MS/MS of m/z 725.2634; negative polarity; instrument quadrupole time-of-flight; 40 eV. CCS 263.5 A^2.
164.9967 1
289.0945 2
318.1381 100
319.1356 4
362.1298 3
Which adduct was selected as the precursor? [2M-H]-. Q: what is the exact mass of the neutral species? 363.1350. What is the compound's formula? C18H22ClN3O3. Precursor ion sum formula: C36H43Cl2N6O6-. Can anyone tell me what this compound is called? 2-(4-chlorophenyl)-2-[2-(1,3,5-trimethyl-1H-pyrazol-4-yl)acetamido]butanoic acid. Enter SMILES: CCC(NC(=O)Cc1c(C)nn(C)c1C)(C(=O)O)c1ccc(Cl)cc1.
